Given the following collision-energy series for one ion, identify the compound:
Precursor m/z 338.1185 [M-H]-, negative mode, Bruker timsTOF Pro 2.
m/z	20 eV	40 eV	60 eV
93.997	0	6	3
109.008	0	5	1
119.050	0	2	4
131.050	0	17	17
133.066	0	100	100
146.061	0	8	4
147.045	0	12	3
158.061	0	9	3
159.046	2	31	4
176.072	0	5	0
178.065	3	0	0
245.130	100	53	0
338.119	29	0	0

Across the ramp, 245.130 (C14H17N2O2-) is the base peak at the low end and 133.066 (C9H9O-) at the high end.
Fragments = 245.130 C14H17N2O2-, 159.046 C10H7O2-, 147.045 C9H7O2-, 133.066 C9H9O-, 131.050 C9H7O-
Formula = C15H21N3O4S
Smiles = c1cccc2c1OCC(C(=O)N1CCN(S(=O)(=O)NC)CC1)C2
Name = 4-(3,4-dihydro-2H-1-benzopyran-3-carbonyl)-N-methylpiperazine-1-sulfonamide
